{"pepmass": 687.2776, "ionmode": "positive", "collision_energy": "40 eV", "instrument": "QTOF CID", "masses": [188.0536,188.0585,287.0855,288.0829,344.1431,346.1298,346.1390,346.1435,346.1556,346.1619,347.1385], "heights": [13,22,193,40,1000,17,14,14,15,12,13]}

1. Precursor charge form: [2M+H]+
2. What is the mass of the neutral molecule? 343.1354
3. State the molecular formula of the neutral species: C18H21N3O2S
4. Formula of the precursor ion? C36H43N6O4S2+
5. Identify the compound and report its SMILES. C1(C(=O)N2CCCC2c2nc3ccccc3s2)CC(=O)N(CC)C1
6. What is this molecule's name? 4-[2-(1,3-benzothiazol-2-yl)pyrrolidine-1-carbonyl]-1-ethylpyrrolidin-2-one
